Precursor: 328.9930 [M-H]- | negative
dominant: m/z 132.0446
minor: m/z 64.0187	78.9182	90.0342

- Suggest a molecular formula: C15H11BrN2O2
- Substructures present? amide, benzene ring, pyridine, furan, aryl bromide
- Tentative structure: Cc1ccc2oc(C(=O)Nc3cccc(Br)c3)cc2n1
- MS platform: Orbitrap ID-X
- Collision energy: NCE 60
